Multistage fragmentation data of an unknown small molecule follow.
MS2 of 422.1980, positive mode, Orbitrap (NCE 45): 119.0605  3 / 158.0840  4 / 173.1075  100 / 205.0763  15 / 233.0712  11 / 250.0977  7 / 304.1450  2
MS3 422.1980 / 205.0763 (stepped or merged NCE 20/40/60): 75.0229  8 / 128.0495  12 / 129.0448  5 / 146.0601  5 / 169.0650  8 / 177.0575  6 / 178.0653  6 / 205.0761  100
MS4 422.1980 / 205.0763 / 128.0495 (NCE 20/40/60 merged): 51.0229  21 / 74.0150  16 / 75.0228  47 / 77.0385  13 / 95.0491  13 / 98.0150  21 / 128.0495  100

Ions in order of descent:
C26H24N5O+, minus C12H15N3O gives C14H9N2+, minus C5H3N gives C9H6N+
Adduct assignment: [M+H]+
Give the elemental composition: C26H23N5O
Translate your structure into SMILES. CC(C)C(NC(=O)c1cc(-c2cccnc2)nc2ccccc12)c1nc2ccccc2[nH]1
